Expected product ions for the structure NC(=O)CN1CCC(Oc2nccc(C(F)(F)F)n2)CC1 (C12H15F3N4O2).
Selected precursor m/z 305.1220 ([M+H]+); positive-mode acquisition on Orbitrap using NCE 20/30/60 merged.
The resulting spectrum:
141.1018 ... 100 <C7H13N2O+> / 96.0804 ... 61 <C6H10N+> / 84.0804 ... 32 <C5H10N+> / 87.0549 ... 23 <C3H7N2O+> / 55.0540 ... 18 <C4H7+> / 305.1221 ... 7 <C12H16F3N4O2+> / 56.0493 ... 5 <C3H6N+> / 124.0753 ... 4 <C7H10NO+> / 59.0601 ... 3 <C2H7N2+> / 69.0696 ... 3 <C5H9+> / 42.0338 ... 2 <C2H4N+>
